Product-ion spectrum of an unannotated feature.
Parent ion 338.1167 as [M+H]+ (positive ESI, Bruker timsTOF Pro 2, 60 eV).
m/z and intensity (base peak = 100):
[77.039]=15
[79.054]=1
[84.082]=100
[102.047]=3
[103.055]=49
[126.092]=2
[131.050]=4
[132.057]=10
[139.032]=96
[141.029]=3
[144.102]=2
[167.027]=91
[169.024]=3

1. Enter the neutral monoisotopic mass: 337.1081
2. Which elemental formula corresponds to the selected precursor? C17H21ClNO4+
3. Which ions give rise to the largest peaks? 167.027 C9H8ClO+, 139.032 C8H8Cl+, 103.055 C8H7+, 84.082 C5H10N+, 77.039 C6H5+
4. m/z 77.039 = C6H5+
5. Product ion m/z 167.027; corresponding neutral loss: C8H13NO3
6. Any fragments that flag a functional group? 84.082 = tetrahydropyridinium (piperidine type), 77.039 = phenyl
7. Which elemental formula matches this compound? C17H20ClNO4
8. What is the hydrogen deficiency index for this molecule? 8
9. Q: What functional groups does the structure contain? carboxylic acid; amide; benzene ring; piperidine; aryl chloride
10. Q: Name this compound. 2-{1-[2-(5-chloro-2,3-dihydro-1-benzofuran-7-yl)acetyl]piperidin-2-yl}acetic acid
11. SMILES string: C1Cc2cc(Cl)cc(CC(=O)N3CCCCC3CC(=O)O)c2O1
